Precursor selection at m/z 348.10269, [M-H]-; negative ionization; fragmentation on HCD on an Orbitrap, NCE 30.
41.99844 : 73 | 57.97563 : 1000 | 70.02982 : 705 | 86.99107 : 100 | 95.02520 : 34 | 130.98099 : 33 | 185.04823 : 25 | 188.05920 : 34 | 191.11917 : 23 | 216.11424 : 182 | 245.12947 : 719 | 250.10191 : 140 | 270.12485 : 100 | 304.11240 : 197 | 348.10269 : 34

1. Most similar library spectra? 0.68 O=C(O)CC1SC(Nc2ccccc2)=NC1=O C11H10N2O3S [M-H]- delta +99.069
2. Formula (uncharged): C16H19N3O4S
3. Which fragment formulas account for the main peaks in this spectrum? 304.11240 C15H18N3O2S-, 250.10191 C12H16N3OS-, 216.11424 C12H14N3O-, 86.99107 C3H3OS-, 57.97563 CNS-
4. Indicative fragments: 41.99844 = cyanate
5. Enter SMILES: CCCCOc1ccc(C=NNC2=NC(=O)C(CC(=O)O)S2)cc1
